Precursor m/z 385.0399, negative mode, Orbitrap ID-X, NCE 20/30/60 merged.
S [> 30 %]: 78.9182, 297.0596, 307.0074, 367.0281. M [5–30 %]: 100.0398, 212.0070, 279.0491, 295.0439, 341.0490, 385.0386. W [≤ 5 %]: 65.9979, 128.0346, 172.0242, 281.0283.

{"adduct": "[M-H]-", "formula": "C15H19BrN2O5", "smiles": "Cc1cc(C)c(NC(=O)CN(CC(=O)O)CC(=O)O)c(C)c1Br", "name": "Mebrofenin"}
